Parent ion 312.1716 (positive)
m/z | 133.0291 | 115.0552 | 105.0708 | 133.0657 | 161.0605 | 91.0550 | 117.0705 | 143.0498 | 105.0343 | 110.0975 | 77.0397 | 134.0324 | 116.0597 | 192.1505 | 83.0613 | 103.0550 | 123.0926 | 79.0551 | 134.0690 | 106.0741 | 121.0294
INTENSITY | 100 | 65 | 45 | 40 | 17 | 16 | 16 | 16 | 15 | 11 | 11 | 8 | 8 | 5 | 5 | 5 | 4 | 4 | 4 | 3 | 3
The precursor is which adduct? [M+H]+. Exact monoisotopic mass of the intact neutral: 311.1634. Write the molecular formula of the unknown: C18H21N3O2. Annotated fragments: 161.0605 C10H9O2+; 133.0657 C9H9O+; 133.0291 C8H5O2+; 115.0552 C9H7+; 105.0708 C8H9+. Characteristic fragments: 105.0343 = benzoyl; 77.0397 = phenyl. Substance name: 2-[1-(2-cyclopropoxybenzoyl)pyrrolidin-3-yl]-1-methyl-1H-imidazole. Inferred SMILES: Cn1ccnc1C1CCN(C(=O)c2ccccc2OC2CC2)C1. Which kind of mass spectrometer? Bruker timsTOF Pro 2. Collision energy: 40 eV. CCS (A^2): 170.9.
